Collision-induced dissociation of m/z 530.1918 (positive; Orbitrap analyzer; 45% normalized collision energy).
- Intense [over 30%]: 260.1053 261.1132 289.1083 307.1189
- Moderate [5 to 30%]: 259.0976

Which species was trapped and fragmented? [M+H]+
Formula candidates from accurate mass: C27H35ClF3NS2 (-1.2 ppm), C28H22F3N7O (+1.4 ppm), C17H31N5O14 (-4.2 ppm); 206 CHNOPSFCl formulas within 5 ppm
Which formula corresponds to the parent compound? C28H22F3N7O
Best-matching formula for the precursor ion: C28H23F3N7O+
Which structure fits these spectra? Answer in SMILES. Cc1cn(-c2cc(NC(=O)c3ccc(C)c(Nc4nccc(-c5cccnc5)n4)c3)cc(C(F)(F)F)c2)cn1
Q: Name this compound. Nilotinib
